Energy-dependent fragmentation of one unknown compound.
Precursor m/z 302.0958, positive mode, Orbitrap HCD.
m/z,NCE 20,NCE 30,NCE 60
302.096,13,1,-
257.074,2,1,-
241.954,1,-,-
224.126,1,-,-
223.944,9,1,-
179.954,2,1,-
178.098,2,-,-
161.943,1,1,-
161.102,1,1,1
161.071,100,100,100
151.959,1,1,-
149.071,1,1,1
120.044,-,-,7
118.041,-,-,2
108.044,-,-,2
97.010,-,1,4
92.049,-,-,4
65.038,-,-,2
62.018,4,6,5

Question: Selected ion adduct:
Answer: [M+H]+
Question: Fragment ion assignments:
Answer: 161.071 C9H9N2O+
Question: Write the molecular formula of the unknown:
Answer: C15H15N3O2S
Question: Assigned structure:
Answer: Cn1nc(CNC(=O)Cc2cccs2)cc1-c1ccco1
